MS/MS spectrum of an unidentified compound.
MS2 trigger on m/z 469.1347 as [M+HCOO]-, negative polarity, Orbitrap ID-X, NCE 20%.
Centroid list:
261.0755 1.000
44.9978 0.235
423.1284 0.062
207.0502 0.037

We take [M+HCOO]-, so the intact neutral weighs 469.1347 - 44.9982 = 424.1365 Da.
5 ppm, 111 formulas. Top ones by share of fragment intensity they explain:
C12H28N2O12S +0.5 ppm, 100%
C20H24O10 -1.1 ppm, 100%
C20H15F3N8 -1.6 ppm, 100%
Equal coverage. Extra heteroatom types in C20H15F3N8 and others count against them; C20H24O10 stands (-1.1 ppm, RDBE 9).
Annotated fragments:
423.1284 C20H23O10-, loss of formic acid from the adduct (CH2O2)
261.0755 C14H13O5-, loss of C7H12O7
44.9978 CHO2-, loss of C20H24O10
Any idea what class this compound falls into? Coumarin glycosides
Assigned: Rutarin / C20H24O10 / CC(C)(O)C1Cc2cc3ccc(=O)oc3c(OC3OC(CO)C(O)C(O)C3O)c2O1
